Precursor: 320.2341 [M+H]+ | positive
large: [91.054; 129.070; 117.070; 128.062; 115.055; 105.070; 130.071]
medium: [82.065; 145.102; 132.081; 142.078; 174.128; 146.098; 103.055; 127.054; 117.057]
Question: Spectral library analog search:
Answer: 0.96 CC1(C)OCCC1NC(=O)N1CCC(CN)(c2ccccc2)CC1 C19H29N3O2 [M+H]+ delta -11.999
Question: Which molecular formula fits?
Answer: C18H29N3O2
Question: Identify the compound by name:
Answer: 4-(aminomethyl)-N-(1-methoxybutan-2-yl)-4-phenylpiperidine-1-carboxamide
Question: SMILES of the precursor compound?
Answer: CCC(COC)NC(=O)N1CCC(CN)(c2ccccc2)CC1
Question: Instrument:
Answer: Bruker timsTOF Pro 2
Question: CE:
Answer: 60 eV
Question: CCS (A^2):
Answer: 180.6
